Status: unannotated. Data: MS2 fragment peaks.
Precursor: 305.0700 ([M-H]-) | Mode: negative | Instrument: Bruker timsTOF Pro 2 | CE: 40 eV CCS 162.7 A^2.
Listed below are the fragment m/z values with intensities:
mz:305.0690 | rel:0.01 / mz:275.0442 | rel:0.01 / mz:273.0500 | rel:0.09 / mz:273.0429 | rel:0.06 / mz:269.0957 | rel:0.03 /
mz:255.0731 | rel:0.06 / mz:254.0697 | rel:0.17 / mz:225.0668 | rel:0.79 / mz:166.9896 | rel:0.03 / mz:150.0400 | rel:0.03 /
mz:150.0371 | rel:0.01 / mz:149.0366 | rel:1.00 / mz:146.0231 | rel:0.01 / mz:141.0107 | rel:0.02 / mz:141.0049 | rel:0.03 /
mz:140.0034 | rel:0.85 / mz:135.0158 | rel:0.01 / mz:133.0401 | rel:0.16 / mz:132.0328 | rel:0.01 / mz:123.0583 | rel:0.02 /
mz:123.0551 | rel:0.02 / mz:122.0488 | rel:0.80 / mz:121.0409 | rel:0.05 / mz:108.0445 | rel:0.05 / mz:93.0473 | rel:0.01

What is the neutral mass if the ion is [M-H]-? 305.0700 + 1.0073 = 306.0773 Da.
Elemental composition C15H15ClN2O3 (+0.5 ppm, RDBE 9), picked from 68 formulas within 10 ppm.
Product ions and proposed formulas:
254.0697 C14H10N2O3-, loss of CH4Cl
225.0668 C13H9N2O2-, loss of C2H5ClO
149.0366 C7H5N2O2-, loss of C8H9ClO
140.0034 C7H5ClO-, loss of C8H9N2O2
122.0488 C6H6N2O-, loss of C9H8ClO2
Portions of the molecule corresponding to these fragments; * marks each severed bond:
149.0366 *C(=O)Nc1c[nH]c(=O)c(C)c1
140.0034 *c1c(Cl)cccc1OC
122.0488 *Nc1c[nH]c(=O)c(C)c1
The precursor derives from 2-(2-chloro-6-methoxyphenyl)-N-(5-methyl-6-oxo-1,6-dihydropyridin-3-yl)acetamide (C15H15ClN2O3), SMILES COc1cccc(Cl)c1CC(=O)Nc1c[nH]c(=O)c(C)c1.
Caveat: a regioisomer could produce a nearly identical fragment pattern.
